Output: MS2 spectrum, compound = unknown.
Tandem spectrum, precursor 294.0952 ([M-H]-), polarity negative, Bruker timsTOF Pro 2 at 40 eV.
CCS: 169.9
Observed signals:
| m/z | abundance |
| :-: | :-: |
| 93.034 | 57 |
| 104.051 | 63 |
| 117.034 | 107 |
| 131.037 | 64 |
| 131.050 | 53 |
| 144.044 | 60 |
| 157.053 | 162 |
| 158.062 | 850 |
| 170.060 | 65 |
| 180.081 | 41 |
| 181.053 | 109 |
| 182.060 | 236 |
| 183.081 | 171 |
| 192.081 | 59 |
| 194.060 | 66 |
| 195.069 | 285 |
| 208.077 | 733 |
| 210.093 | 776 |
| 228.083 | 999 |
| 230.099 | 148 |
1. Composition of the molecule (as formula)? C15H15F2NO3
2. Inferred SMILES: O=C(O)C1CCN(Cc2coc3ccccc23)CC1(F)F
